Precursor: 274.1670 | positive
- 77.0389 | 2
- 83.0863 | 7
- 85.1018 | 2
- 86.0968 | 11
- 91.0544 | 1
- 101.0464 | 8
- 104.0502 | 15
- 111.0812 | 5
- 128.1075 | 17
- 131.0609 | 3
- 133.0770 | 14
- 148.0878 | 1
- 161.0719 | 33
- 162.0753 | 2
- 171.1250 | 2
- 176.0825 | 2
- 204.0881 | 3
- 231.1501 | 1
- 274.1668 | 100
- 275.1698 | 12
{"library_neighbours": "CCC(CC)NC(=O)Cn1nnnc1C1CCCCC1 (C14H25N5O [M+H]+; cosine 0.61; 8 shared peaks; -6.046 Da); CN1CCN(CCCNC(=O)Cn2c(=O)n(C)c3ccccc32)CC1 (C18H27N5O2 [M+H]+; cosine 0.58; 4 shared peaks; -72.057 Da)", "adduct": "[M+H]+", "formula": "C14H19N5O", "fragments": "204.0881 C9H10N5O+, 128.1075 C7H14NO+, 111.0812 C7H11O+, 86.0968 C5H12N+", "diagnostic_ions": "77.0389 = phenyl", "name": "N-(2-methylbutan-2-yl)-2-(5-phenyl-2H-1,2,3,4-tetrazol-2-yl)acetamide", "smiles": "CCC(C)(C)NC(=O)Cn1nnc(-c2ccccc2)n1", "instrument": "Bruker timsTOF Pro 2", "collision_energy": "stepped 20/40/60 eV", "ccs": "172.3"}
